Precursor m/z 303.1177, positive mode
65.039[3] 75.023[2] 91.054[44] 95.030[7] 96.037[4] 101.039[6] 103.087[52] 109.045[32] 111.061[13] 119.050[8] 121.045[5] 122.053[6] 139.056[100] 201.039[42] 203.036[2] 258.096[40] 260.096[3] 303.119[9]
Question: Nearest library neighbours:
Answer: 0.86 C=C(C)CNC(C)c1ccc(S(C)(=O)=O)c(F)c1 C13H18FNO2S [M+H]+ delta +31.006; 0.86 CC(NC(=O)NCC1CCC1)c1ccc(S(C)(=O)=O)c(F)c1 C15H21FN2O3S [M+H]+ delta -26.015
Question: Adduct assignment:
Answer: [M+H]+
Question: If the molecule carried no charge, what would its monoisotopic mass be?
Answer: 302.1100
Question: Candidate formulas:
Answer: C13H19FN2O3S (+1.3 ppm), C11H21F3N2S2 (+2.0 ppm), C15H20ClFO3 (+6.4 ppm), C8H22N4O4S2 (+7.2 ppm), C10H23O8P (-8.7 ppm); 49 CHNOPSFCl formulas within 10 ppm
Question: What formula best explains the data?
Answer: C13H19FN2O3S
Question: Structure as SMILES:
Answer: CCC(NC(C)c1ccc(S(C)(=O)=O)c(F)c1)C(N)=O
Question: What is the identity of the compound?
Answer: 2-{[1-(3-fluoro-4-methanesulfonylphenyl)ethyl]amino}butanamide
Question: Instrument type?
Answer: Bruker timsTOF Pro 2
Question: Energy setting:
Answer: 20/40/60 eV combined
Question: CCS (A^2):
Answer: 172.2
